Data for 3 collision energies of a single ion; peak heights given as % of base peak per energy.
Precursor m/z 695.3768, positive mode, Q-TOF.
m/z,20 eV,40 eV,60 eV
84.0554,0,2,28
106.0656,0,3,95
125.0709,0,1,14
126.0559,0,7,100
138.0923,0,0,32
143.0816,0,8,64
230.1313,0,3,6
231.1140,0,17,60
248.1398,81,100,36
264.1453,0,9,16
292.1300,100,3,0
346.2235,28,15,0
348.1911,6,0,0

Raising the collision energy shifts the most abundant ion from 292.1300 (C14H18N3O4+) to 126.0559 (C6H8NO2+).
Q: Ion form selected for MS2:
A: [2M+H]+
Q: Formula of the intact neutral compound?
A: C18H25N3O4
Q: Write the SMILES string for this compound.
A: O=C(NCCNC(=O)C1CC(=O)N(c2ccccc2)C1)OC(C)(C)C
Q: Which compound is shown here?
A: tert-butyl N-{2-[(5-oxo-1-phenylpyrrolidin-3-yl)formamido]ethyl}carbamate
